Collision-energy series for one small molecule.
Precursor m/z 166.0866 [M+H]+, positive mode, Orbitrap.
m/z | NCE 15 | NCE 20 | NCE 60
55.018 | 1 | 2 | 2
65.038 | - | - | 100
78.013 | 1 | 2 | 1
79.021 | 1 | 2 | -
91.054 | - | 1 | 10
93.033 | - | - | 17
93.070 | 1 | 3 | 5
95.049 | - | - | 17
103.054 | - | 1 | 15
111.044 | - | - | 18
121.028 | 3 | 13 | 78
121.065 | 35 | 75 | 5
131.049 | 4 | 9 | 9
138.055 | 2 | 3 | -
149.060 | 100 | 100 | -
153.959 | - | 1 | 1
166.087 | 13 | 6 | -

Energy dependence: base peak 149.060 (C9H9O2+) at low CE -> 65.038 (C5H5+) at high CE.
Q: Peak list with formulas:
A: 149.060 C9H9O2+; 121.065 C8H9O+; 121.028 C7H5O2+; 103.054 C8H7+; 95.049 C6H7O+; 93.033 C6H5O+; 65.038 C5H5+
Q: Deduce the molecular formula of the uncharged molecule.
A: C9H11NO2
Q: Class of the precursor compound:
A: Benzoic acids and derivatives
Q: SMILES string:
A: CCOc1ccccc1C(N)=O
Q: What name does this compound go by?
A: 2-ETHOXYBENZAMIDE
